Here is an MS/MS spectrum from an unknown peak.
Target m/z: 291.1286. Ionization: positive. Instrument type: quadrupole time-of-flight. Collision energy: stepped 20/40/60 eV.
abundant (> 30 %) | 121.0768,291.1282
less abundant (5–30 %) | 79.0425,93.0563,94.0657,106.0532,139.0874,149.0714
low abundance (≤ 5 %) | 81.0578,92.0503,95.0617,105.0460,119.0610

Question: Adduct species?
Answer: [M+H]+
Question: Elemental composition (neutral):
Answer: C14H18N4OS
Question: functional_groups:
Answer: amide; aniline nitrogen; pyridine; thiazole
Question: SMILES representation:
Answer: C(C)N(C(=O)c1cc(N(C)C)ccn1)c1nc(C)cs1
